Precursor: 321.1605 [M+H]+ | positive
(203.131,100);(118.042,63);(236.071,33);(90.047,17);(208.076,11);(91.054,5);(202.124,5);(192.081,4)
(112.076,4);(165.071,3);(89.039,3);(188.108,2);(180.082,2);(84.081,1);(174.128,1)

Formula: C20H20N2O2
Precursor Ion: C20H21N2O2+
Fragments: 236.071 C15H10NO2+, 208.076 C14H10NO+, 203.131 C13H17NO+, 202.124 C13H16NO+, 192.081 C14H10N+, 118.042 C8H6O+, 91.054 C7H7+, 90.047 C7H6+
Diagnostic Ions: 91.054 = benzyl/tropylium
Rdbe: 12
Smiles: N#Cc1ccccc1OCc1cccc(C(=O)N2CCCCC2)c1
Name: 2-{[3-(piperidine-1-carbonyl)phenyl]methoxy}benzonitrile
Instrument: Bruker timsTOF Pro 2
Collision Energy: 40 eV
Ccs: 173.2
